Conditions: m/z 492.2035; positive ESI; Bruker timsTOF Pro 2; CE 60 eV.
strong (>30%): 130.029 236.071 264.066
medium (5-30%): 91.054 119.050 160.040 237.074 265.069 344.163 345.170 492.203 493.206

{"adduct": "[M+H]+", "neutral_mass": "491.1957", "precursor_ion": "C29H26N5O3+", "formula": "C29H25N5O3", "groups": "amide; imide; benzene ring", "smiles": "O=C(Nc1cccc(-c2nnc3n2CCCCC3)c1)c1cccc(CN2C(=O)c3ccccc3C2=O)c1"}
